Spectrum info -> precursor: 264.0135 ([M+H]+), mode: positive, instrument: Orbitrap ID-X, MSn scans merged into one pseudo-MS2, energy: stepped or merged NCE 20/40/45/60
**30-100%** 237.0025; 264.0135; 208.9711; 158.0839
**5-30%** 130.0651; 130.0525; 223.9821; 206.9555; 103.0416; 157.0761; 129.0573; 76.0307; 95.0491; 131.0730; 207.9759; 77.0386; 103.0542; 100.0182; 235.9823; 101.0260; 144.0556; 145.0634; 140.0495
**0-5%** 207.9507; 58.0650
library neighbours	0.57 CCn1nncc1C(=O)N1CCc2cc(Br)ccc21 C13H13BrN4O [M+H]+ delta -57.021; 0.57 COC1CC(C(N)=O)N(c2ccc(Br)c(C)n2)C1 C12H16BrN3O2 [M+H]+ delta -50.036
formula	C11H10BrN3
fragments	223.9821 C8H7BrN3+; 208.9711 C8H6BrN2+; 130.0525 C8H6N2+
diagnostic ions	77.0386 = phenyl
rdbe	8
class	Diazanaphthalenes / Benzodiazines
smiles	C=CCNc1ncnc2ccc(Br)cc12
name	SMER28
